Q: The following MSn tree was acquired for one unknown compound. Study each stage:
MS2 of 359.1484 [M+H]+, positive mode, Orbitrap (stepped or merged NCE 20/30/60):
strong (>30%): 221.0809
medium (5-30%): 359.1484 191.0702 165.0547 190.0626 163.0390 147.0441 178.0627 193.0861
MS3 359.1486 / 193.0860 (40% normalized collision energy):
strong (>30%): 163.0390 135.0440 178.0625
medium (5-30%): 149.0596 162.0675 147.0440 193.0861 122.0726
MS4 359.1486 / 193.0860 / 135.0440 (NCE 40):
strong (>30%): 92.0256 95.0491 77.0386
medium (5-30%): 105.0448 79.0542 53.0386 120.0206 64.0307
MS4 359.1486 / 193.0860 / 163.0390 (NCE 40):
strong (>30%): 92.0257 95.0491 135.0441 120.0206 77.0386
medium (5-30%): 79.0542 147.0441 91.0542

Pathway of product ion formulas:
C20H23O6+, minus C9H10O3 gives C11H13O3+, minus C3H6O gives C8H7O2+
C20H23O6+, minus C9H10O3 gives C11H13O3+, minus C2H6 gives C9H7O3+
Top-ranked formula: C20H22O6
Any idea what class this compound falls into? Linear 1,3-diarylpropanoids / Chalcones and dihydrochalcones
Any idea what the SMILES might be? COc1ccc(C(=O)C=Cc2cc(OC)c(OC)c(OC)c2)cc1OC
Q: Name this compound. MD2-IN-1
